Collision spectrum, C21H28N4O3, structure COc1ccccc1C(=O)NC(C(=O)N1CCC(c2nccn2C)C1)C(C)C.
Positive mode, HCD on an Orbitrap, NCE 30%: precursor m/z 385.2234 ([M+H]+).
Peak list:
Major (>30%): m/z 135.0441 [C8H7O2+]; 152.1182 [C8H14N3+]
Moderate (5-30%): m/z 206.1182 [C12H16NO2+]; 234.1134 [C13H16NO3+]
